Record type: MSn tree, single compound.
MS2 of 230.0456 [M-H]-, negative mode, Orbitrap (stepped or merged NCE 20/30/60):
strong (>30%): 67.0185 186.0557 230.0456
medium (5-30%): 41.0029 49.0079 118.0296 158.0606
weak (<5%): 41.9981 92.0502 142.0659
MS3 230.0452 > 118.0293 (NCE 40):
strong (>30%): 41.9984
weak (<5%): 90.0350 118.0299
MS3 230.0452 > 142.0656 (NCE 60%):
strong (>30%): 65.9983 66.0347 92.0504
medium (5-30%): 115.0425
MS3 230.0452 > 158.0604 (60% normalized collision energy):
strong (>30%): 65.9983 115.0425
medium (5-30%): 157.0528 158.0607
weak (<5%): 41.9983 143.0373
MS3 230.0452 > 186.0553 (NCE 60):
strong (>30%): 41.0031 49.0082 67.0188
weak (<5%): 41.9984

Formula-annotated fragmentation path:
C12H8NO4- -(C5H4O3)-> C7H4NO-
C12H8NO4- -(C2O4)-> C10H8N-
C12H8NO4- -(C2O3)-> C10H8NO-
C12H8NO4- -(CO2)-> C11H8NO2-
{"formula": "C12H9NO4", "smiles": "O=C(Nc1ccccc1C(=O)O)c1ccco1", "name": "2-(furan-2-amido)benzoic acid"}
